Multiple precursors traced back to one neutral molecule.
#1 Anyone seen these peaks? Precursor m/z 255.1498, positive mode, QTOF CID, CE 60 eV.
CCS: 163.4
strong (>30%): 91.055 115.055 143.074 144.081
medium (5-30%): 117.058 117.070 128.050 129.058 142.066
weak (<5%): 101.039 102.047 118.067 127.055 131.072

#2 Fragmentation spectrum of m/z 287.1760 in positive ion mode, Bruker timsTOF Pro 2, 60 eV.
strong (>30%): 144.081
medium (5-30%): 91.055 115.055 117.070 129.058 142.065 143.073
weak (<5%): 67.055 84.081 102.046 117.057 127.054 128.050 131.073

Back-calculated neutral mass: 286.1687 from 255.1498 as [M+H-CH3OH]+; 286.1687 from 287.1760 as [M+H]+.
{"formula": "C17H22N2O2", "fragments": "from the [M+H-CH3OH]+ precursor, 144.081 C10H10N+; 143.074 C10H9N+; 142.066 C10H8N+; 129.058 C9H7N+; 115.055 C9H7+", "smiles": "c1(C)ccc2c(CC(=O)NCC3(OC)CCC3)c[nH]c2c1", "name": "N-[(1-methoxycyclobutyl)methyl]-2-(6-methyl-1H-indol-3-yl)acetamide"}
